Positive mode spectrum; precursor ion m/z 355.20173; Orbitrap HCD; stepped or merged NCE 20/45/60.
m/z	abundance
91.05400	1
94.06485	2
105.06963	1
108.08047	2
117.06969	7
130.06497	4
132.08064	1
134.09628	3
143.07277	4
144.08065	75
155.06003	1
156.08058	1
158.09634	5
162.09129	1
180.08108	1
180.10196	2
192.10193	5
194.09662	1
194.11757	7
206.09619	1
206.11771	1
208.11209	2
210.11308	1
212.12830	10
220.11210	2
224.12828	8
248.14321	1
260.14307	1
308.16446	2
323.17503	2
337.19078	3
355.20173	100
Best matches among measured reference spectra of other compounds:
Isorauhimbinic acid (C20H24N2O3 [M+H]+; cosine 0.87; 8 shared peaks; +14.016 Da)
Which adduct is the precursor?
[M+H]+
Possible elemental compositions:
C21H26N2O3 (+0.3 ppm), C19H28F2N2S (+0.9 ppm), C14H26N8OS (-1.6 ppm); 22 CHNOPSFCl formulas within 5 ppm
Chemical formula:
C21H26N2O3
Name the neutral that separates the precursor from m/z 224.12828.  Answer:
C9H9N
rdbe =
10
Into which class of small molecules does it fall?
Alkaloids and derivatives / Yohimbine alkaloids
Structure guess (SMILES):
COC(=O)C1C(O)CCC2CN3CCc4c([nH]c5ccccc45)C3CC21
Name:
.beta.-Yohimbine
